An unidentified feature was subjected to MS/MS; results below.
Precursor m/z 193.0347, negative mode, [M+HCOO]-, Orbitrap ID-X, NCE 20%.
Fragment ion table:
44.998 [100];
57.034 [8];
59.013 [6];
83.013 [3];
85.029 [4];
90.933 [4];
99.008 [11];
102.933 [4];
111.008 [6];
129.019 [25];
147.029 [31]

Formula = C5H8O5
Class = Organooxygen compounds / Carbohydrates and carbohydrate conjugates
Groups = lactone, alcohol
Smiles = OC1C(CO)OC(=O)C1O
Name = D-Ribono-1,4-lactone
